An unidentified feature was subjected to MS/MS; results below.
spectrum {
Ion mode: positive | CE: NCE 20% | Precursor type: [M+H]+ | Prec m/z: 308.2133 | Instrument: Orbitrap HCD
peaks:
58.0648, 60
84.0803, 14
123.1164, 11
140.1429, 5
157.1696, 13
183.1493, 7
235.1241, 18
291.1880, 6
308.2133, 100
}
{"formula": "C17H26FN3O", "smiles": "CC1(C)CC(NC(=O)NCc2cccc(F)c2)CC(C)(C)N1"}
